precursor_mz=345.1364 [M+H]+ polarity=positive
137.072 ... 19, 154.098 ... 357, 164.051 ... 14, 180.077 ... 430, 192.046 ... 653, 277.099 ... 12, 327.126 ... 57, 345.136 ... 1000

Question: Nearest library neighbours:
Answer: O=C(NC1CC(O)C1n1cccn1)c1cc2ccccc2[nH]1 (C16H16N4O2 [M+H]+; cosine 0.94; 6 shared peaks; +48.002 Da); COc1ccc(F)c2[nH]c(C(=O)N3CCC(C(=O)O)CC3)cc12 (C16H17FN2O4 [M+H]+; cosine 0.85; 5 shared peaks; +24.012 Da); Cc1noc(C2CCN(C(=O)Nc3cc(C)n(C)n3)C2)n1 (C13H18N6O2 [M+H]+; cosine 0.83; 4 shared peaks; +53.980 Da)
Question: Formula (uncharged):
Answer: C17H17FN4O3
Question: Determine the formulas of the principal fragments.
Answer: 327.126 C17H16FN4O2+; 192.046 C10H7FNO2+; 154.098 C7H12N3O+
Question: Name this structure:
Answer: 7-fluoro-N-[(1S,2R,3R)-3-hydroxy-2-(1H-pyrazol-1-yl)cyclobutyl]-4-methoxy-1H-indole-2-carboxamide
Question: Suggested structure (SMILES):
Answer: COc1ccc(F)c2[nH]c(C(=O)NC3CC(O)C3n3cccn3)cc12
Question: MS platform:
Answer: Bruker timsTOF Pro 2
Question: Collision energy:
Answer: 20 eV
Question: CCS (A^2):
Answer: 183.4
